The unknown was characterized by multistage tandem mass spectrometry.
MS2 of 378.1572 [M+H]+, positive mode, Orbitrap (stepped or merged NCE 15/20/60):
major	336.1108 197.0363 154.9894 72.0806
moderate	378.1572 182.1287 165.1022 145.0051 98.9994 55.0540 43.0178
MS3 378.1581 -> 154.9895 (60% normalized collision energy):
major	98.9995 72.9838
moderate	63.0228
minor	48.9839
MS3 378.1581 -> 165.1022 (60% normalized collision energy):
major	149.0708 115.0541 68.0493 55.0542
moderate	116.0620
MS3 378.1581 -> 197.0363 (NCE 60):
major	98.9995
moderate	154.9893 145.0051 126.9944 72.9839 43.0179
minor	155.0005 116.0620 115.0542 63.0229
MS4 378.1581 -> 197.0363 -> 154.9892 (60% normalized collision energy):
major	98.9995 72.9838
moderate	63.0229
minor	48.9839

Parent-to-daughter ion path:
C19H25ClN3O3+ -(C12H21N3O)-> C7H4ClO2+
C19H25ClN3O3+ -(C10H12ClNO2)-> C9H13N2O+
C19H25ClN3O3+ -(C9H15N3O)-> C10H10ClO2+ -(C3H6)-> C7H4ClO2+
Question: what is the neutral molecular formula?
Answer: C19H24ClN3O3
Question: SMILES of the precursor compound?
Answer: CC(C)Oc1ccc(Cl)cc1C(=O)NC(c1nc(C2CC2)no1)C(C)C
